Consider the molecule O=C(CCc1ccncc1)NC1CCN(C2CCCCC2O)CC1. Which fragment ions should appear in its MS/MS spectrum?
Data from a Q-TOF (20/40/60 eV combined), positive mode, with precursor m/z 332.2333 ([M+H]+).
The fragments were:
70.066;14[C4H8N+] 77.039;6[C6H5+] 104.050;20[C7H6N+] 132.081;42 160.100;17[C10H12N2+] 170.118;3 175.124;99[C11H15N2+] 332.235;100[C19H30N3O2+]
Ion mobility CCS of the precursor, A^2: 189.6
